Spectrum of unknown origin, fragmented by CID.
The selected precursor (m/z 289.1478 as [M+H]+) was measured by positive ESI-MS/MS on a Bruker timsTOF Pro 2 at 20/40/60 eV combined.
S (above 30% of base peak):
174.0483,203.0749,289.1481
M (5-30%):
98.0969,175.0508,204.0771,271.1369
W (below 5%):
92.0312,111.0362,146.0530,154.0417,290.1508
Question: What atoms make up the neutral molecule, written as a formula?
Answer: C12H18F2N4O2
Question: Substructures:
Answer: alcohol; urea; pyrazole
Question: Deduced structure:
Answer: CC(C)(O)C1CN(C(=O)Nc2cnn(CC(F)F)c2)C1
Question: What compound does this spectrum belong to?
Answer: N-[1-(2,2-difluoroethyl)-1H-pyrazol-4-yl]-3-(2-hydroxypropan-2-yl)azetidine-1-carboxamide
